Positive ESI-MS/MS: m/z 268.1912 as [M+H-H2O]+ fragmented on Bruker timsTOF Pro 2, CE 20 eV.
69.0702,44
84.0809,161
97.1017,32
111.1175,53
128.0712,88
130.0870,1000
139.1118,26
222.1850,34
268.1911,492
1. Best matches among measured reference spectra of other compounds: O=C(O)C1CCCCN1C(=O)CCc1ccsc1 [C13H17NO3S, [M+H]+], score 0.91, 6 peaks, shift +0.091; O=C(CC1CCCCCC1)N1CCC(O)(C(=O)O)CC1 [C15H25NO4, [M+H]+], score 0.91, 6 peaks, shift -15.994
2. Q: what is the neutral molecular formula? C15H27NO4
3. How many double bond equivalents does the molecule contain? 3
4. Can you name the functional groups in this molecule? carboxylic acid, amide, alcohol, piperidine
5. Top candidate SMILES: CCCC(O)(CCC)CC(=O)N1CCCCC1C(=O)O
6. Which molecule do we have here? (2R)-1-(3-hydroxy-3-propylhexanoyl)piperidine-2-carboxylic acid
